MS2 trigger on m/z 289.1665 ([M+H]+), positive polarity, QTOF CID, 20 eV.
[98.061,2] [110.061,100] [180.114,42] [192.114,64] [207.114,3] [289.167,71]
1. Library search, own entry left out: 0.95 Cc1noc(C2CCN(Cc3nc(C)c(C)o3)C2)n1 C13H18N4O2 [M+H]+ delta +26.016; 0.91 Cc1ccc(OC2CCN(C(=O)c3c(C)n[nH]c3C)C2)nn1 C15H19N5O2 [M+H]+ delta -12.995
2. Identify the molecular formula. C15H20N4O2
3. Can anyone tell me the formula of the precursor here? C15H21N4O2+
4. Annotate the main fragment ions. 192.114 C10H14N3O+, 180.114 C9H14N3O+, 110.061 C6H8NO+
5. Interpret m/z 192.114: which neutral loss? C5H7NO
6. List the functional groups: tertiary amine, pyrrolidine
7. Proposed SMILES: Cc1nc(CN2CCC(c3nc(C4CC4)no3)C2)oc1C
